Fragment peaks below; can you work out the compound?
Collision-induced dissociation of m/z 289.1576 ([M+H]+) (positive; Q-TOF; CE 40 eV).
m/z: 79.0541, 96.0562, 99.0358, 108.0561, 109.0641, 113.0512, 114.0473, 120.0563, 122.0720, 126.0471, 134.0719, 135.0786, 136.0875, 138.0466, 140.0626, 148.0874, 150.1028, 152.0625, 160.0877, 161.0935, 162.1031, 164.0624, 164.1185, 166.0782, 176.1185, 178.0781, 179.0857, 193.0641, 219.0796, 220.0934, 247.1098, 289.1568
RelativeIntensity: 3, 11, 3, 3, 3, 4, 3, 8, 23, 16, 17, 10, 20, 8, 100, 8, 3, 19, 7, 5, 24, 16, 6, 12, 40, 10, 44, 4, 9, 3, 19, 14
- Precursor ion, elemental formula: C14H18FN6+
- For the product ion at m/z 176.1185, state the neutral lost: C4H4FN3
- What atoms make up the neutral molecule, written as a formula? C14H17FN6
- Unsaturation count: 9
- Functional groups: piperidine; pyrimidine; aryl fluoride
- Predicted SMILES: C1CC(c2nncn2C2CC2)CN(c2ncc(F)cn2)C1
